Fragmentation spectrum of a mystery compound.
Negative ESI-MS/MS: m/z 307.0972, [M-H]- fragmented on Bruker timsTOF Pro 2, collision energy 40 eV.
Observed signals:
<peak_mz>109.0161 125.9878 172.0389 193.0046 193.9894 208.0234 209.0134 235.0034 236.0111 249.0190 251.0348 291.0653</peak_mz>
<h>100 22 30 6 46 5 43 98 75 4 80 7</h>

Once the [M-H]- adduct is accounted for, M = 307.0972 + 1.0073 = 308.1045 Da.
Of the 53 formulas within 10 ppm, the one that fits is C14H17ClN4O2 (+1.5 ppm, RDBE 8).
Explained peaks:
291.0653 C13H12ClN4O2-, loss of CH4
251.0348 C10H8ClN4O2-, loss of butene (C4H8)
249.0190 C10H6ClN4O2-, loss of C4H10
236.0111 C9H5ClN4O2-, loss of C5H11
235.0034 C9H4ClN4O2-, loss of C5H12
109.0161 C3HN4O-, loss of C11H15ClO
Suggested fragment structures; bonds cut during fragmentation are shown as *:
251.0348 *n1ncnc1NC(=O)c1ccc(Cl)c(OC)c1
249.0190 *n1ncnc1NC(=O)c1ccc(Cl)c(OC)c1
236.0111 *Oc1cc(C(=O)Nc2ncnn2*)ccc1Cl
235.0034 *Oc1cc(C(=O)Nc2ncnn2*)ccc1Cl
This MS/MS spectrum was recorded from COc1cc(C(=O)Nc2ncnn2C(C)(C)C)ccc1Cl, which has the formula C14H17ClN4O2.
